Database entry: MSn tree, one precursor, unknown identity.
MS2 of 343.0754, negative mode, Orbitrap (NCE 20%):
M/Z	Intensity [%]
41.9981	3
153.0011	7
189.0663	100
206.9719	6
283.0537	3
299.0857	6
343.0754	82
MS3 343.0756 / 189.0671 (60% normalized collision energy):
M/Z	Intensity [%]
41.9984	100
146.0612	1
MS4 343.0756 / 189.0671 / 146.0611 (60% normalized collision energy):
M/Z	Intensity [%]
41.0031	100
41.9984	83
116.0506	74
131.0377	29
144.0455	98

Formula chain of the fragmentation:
C17H15N2O4S-, minus C7H6O2S gives C10H9N2O2-, minus CHNO gives C9H8NO-
adduct: [M-H]-
formula: C17H16N2O4S
smiles: O=C(O)CC(NC(=O)c1ccc2c(c1)CCC(=O)N2)c1cccs1
